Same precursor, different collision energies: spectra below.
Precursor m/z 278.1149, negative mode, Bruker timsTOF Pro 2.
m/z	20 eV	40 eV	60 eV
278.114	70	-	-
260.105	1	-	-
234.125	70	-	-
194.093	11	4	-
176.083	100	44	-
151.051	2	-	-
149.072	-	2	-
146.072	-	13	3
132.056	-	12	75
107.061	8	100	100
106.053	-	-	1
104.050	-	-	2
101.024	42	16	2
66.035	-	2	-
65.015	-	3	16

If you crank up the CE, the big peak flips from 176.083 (C9H10N3O-) to 107.061 (C6H7N2-).
Q: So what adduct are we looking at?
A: [M-H]-
Q: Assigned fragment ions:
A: 234.125 C12H16N3O2-; 194.093 C9H12N3O2-; 176.083 C9H10N3O-; 146.072 C8H8N3-; 132.056 C7H6N3-; 107.061 C6H7N2-; 101.024 C4H5O3-; 65.015 C3HN2-
Q: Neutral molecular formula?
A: C13H17N3O4
Q: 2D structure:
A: c1(C2CC2)cc(C(=O)N2CCOCC2CC(=O)O)n[nH]1
